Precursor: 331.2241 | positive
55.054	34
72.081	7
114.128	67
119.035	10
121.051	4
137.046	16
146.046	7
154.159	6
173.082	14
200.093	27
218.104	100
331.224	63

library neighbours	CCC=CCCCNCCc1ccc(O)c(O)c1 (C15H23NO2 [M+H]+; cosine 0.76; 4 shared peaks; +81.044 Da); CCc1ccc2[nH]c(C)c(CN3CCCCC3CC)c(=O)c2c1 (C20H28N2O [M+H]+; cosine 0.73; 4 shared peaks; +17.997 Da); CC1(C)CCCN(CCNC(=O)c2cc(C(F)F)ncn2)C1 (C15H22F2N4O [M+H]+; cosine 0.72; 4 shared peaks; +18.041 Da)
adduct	[M+H]+
neutral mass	330.2168
candidate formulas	C17H26N6O (0.0 ppm), C9H28ClFN10 (-0.8 ppm), C17H34N2S2 (+1.5 ppm), C22H28F2 (+2.8 ppm); 10 CHNOPSFCl formulas within 5 ppm
formula	C17H26N6O
fragments	218.104 C10H12N5O+; 200.093 C10H10N5+; 119.035 C5H3N4+; 114.128 C7H16N+; 55.054 C4H7+
smiles	CC1CC(C)CN(C(C)(C)CNC(=O)c2ncnc3nc[nH]c23)C1
instrument	Orbitrap ID-X
collision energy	merged NCE 20/30/60
